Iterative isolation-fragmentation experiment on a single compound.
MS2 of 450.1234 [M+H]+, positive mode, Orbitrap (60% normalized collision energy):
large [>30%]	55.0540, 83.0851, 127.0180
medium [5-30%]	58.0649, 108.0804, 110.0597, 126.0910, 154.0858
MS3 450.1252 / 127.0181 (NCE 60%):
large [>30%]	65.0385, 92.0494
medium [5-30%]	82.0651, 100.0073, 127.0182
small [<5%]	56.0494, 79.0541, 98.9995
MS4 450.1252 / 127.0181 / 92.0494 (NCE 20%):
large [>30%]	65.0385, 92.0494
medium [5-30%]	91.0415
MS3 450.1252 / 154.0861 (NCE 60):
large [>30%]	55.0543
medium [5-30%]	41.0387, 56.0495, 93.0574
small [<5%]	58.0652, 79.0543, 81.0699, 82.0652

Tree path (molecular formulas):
C21H25ClN3O4S+, minus C12H22ClN3O3S gives C9H3O+
C21H25ClN3O4S+, minus C13H13ClN2O2S gives C8H12NO2+
Formula:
C21H24ClN3O4S
Report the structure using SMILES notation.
CCC1CC(C(=O)Nc2ccc(C)c(S(=O)(=O)Nc3ccc(Cl)cc3)c2)CC(=O)N1
